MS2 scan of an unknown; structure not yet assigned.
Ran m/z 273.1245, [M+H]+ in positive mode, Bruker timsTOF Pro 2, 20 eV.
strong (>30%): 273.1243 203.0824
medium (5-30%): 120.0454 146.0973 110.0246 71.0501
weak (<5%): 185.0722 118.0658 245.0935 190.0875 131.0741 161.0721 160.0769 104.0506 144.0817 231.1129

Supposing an [M+H]+ ion, M works out to 273.1245 - 1.0073 = 272.1172 Da.
How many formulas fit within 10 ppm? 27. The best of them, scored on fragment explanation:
C15H16N2O3 +4.2 ppm, 93%
C10H17ClN6O +7.3 ppm, 90%
C9H17N6O2P +7.9 ppm, 94%
C8H13FN8O2 +9.8 ppm, 89%
Coverage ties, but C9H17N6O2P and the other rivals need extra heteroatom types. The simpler C15H16N2O3 is right (+4.2 ppm; RDBE 9).
Reading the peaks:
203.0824 C11H11N2O2+, loss of C4H6O
185.0722 C11H9N2O+, loss of C4H8O2
146.0973 C10H12N+, loss of C5H5NO3
120.0454 C7H6NO+, loss of C8H11NO2
118.0658 C8H8N+, loss of C7H9NO3
110.0246 C5H4NO2+, loss of C10H13NO
71.0501 C4H7O+, loss of C11H10N2O2
Interpreted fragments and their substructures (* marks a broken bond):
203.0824 *N(C(=O)c1cc(C)on1)c1ccccc1
120.0454 *C(=O)N(*)c1ccccc1
110.0246 *C(=O)c1cc(C)on1
71.0501 *C1CCOC1
These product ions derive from Cc1cc(C(=O)N(c2ccccc2)C2CCOC2)no1, molecular formula C15H16N2O3.
Stereochemistry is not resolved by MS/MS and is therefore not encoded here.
